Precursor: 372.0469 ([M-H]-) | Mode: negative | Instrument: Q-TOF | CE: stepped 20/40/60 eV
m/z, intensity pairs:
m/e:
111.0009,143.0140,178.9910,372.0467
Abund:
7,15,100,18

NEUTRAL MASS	373.0539
CANDIDATE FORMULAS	C19H16ClNO3S (+0.6 ppm), C14H10F3N3O6 (+5.4 ppm), C14H12N7O2PS (+8.3 ppm), C8H19F3N3O4PS2 (+9.4 ppm), C11H17F2N3O5S2 (-9.6 ppm); 153 CHNOPSFCl formulas within 10 ppm
FORMULA	C19H16ClNO3S
SMILES	CSCc1cccc(NC(=O)c2cc(=O)c3cc(Cl)ccc3o2)c1C
